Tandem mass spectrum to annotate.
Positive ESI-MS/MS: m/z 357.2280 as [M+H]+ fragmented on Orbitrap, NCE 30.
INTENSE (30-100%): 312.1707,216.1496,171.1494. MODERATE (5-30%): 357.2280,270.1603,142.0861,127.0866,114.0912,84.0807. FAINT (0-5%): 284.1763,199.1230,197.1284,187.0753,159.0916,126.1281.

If [M+H]+ is correct, the neutral compound is 357.2280 - 1.0073 = 356.2207 Da.
19 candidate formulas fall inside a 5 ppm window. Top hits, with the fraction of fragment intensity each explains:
C10H26F2N10O2 -0.3 ppm, 98%
C20H28N4O2 -1.4 ppm, 100%
C11H30FN8O2P -1.7 ppm, 98%
Chosen: C20H28N4O2. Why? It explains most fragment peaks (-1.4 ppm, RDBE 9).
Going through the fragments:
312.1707 C18H22N3O2+, loss of dimethylamine or ethylamine (C2H7N)
284.1763 C17H22N3O+, loss of C3H7NO
270.1603 C16H20N3O+, loss of C4H9NO
216.1496 C13H18N3+, loss of C7H11NO2
171.1494 C9H19N2O+, loss of C11H10N2O
142.0861 C7H12NO2+, loss of C13H17N3
127.0866 C6H11N2O+, loss of C14H18N2O
114.0912 C6H12NO+, loss of C14H17N3O
84.0807 C5H10N+, loss of C15H19N3O2; tetrahydropyridinium (piperidine type)
Observed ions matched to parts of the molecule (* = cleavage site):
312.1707 *C(=O)CCCC(=O)N1CCCC(c2nc3ccc(C)cc3[nH]2)C1
284.1763 *CCCC(=O)N1CCCC(c2nc3ccc(C)cc3[nH]2)C1
270.1603 *CCC(=O)N1CCCC(c2nc3ccc(C)cc3[nH]2)C1
216.1496 *N1CCCC(c2nc3ccc(C)cc3[nH]2)C1
ID: CCNC(=O)CCCC(=O)N1CCCC(c2nc3ccc(C)cc3[nH]2)C1  FORMULA: C20H28N4O2
